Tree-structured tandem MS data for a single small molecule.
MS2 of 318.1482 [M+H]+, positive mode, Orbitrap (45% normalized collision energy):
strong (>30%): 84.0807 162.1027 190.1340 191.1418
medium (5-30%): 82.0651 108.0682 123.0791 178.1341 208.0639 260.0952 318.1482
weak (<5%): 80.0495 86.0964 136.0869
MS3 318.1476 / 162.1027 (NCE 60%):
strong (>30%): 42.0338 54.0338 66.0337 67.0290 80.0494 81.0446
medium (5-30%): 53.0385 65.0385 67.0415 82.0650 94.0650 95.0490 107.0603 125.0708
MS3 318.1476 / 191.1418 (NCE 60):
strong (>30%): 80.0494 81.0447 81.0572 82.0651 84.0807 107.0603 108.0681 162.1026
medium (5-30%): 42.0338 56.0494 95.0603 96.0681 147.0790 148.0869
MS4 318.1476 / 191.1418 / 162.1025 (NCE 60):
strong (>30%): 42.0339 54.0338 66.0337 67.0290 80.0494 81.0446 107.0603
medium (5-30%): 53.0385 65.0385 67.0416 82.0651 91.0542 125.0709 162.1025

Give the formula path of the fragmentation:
C16H21ClN5+, minus C7H9ClN2 gives C9H12N3+
C16H21ClN5+, minus C5H4ClN2 gives C11H17N3+, minus C2H5 gives C9H12N3+
Formula: C16H20ClN5
Identify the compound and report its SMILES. Cc1cc(CNc2ccc(Cl)cn2)nc(N2CCCCC2)n1
